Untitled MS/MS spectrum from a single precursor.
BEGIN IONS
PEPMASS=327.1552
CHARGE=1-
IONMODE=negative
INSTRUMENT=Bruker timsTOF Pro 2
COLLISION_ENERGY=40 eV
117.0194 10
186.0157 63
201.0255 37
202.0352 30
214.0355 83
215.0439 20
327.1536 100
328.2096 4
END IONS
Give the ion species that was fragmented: [M-H]-. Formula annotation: C14H19F3N6. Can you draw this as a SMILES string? FC(F)(F)c1nc(NCCN2CCCCCC2)c2nc[nH]c2n1. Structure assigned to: N-[2-(azepan-1-yl)ethyl]-2-(trifluoromethyl)-9H-purin-6-amine.
